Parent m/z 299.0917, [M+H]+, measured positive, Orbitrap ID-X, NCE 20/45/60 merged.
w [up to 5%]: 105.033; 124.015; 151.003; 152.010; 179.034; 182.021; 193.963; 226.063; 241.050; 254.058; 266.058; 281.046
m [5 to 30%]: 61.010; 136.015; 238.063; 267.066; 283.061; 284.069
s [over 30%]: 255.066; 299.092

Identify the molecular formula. C17H14O5
Please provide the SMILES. COc1cc(O)c2c(=O)cc(-c3ccccc3)oc2c1OC
Putative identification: Moslosooflavone
